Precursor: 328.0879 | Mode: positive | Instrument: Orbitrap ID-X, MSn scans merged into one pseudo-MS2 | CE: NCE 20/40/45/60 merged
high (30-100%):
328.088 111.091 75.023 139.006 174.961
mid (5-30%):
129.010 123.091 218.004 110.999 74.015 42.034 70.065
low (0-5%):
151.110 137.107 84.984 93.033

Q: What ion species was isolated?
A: [M+H]+
Q: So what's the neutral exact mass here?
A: 327.0808
Q: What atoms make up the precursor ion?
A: C14H19ClN3O2S+
Q: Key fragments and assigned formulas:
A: 174.961 C6H4ClO2S+; 111.091 C6H11N2+; 75.023 C6H3+
Q: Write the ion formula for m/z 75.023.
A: C6H3+
Q: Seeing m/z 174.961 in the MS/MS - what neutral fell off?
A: C8H15N3
Q: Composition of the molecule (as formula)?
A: C14H18ClN3O2S
Q: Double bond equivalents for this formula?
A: 7
Q: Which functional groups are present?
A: sulfonamide, benzene ring, pyrazole, aryl chloride
Q: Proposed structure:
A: Cc1nn(CCNS(=O)(=O)c2ccc(Cl)cc2)c(C)c1C
Q: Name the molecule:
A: [(4-chlorophenyl)sulfonyl][2-(3,4,5-trimethylpyrazolyl)ethyl]amine
